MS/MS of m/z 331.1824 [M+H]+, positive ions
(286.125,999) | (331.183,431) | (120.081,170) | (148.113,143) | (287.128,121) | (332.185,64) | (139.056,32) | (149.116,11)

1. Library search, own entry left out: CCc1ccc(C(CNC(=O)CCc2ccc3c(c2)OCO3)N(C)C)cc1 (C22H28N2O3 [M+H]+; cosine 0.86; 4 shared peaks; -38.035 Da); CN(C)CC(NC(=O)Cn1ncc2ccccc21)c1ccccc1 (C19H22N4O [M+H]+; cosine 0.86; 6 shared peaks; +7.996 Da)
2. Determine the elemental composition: C19H23FN2O2
3. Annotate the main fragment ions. 286.125 C17H17FNO2+, 148.113 C10H14N+, 139.056 C8H8FO+, 120.081 C8H10N+
4. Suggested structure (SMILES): COc1ccc(CC(=O)NC(CN(C)C)c2ccccc2)cc1F
5. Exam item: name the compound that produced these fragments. N-[2-(dimethylamino)-1-phenylethyl]-2-(3-fluoro-4-methoxyphenyl)acetamide
6. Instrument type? Bruker timsTOF Pro 2
7. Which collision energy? 20 eV
8. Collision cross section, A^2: 179.3
